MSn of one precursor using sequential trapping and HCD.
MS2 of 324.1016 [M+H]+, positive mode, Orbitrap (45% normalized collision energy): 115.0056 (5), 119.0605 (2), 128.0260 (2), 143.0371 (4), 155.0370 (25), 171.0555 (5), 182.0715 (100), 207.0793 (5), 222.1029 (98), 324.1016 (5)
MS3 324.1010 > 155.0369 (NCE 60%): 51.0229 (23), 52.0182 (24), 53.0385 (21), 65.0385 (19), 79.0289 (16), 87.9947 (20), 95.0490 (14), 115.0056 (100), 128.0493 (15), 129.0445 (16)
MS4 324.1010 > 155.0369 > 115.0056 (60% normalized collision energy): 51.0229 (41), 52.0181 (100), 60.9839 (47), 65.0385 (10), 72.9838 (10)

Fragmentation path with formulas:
C17H15ClN5+ -(C10H7N3)-> C7H8ClN2+ -(C3H4)-> C4H4ClN2+
What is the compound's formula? C17H14ClN5. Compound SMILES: c1ccc2c(C#N)cc(N3CC(Cn4cc(Cl)cn4)C3)nc2c1.
